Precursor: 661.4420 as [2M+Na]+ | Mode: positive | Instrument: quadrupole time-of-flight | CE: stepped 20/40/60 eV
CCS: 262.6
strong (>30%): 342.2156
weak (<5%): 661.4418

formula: C18H29N3O2
precursor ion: C36H58N6NaO4+
fragments: 342.2156 C18H29N3NaO2+
